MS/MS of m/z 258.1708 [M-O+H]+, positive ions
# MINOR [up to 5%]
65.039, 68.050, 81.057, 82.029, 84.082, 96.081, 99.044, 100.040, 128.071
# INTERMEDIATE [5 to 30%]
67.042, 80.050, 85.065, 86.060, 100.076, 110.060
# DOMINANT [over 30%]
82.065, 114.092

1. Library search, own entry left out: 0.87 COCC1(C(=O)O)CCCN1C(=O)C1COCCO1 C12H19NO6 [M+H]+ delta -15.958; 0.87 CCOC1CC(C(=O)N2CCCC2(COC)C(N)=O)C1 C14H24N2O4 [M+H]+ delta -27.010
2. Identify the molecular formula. C14H19N5O
3. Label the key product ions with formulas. 82.065 C5H8N+, 80.050 C5H6N+, 68.050 C4H6N+, 67.042 C4H5N+
4. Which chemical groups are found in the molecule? alcohol, tertiary amine, benzene ring, piperazine, pyrimidine
5. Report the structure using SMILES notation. Nc1nc(N2CCN(CCO)CC2)nc2ccccc12
6. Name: 2-[4-(4-aminoquinazolin-2-yl)piperazin-1-yl]ethan-1-ol
7. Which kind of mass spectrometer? Bruker timsTOF Pro 2
8. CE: 60 eV
9. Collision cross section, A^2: 156.8
